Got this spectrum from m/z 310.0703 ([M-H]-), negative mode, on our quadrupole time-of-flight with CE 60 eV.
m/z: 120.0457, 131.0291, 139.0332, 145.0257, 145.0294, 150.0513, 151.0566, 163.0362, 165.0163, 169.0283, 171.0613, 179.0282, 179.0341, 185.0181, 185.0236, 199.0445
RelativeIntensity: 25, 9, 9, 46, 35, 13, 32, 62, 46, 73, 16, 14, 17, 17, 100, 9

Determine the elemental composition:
C15H12F3NO3
Structure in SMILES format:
O=C(O)C1CC1C(=O)NCC#Cc1ccc(C(F)(F)F)cc1
